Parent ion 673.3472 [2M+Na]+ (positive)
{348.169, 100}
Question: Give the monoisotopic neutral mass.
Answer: 325.1790
Question: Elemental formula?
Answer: C19H23N3O2
Question: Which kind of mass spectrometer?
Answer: Bruker timsTOF Pro 2
Question: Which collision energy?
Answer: 20 eV
Question: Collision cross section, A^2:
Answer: 249.2
